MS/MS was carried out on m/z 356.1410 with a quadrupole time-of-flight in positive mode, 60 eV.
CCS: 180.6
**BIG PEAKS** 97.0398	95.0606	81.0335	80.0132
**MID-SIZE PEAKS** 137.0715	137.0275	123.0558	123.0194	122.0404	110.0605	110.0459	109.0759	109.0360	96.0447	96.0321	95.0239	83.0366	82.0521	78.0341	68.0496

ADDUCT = [M+H]+
NEUTRAL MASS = 355.1332
CANDIDATE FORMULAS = C13H26ClN3O4S (+1.3 ppm), C19H18FN3O3 (+1.4 ppm), C8H21ClF3N7O3 (-2.6 ppm), C11H17N9O5 (-4.3 ppm), C14H24F2NO5P (-6.5 ppm); 72 CHNOPSFCl formulas within 10 ppm
FORMULA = C19H18FN3O3
PRECURSOR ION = C19H19FN3O3+
SMILES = CCCn1nc(C(=O)N(Cc2ccco2)c2ccccc2F)ccc1=O
